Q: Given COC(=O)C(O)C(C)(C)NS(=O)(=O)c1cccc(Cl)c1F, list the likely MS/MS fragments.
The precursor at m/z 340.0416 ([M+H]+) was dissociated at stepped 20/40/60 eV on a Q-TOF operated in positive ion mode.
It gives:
strong: m/z 99.045 128.990 131.071 163.017 191.011
medium: m/z 71.048 108.983 113.061 136.088 156.997 192.952 196.094 209.975 209.981 222.070
CCS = 175.6
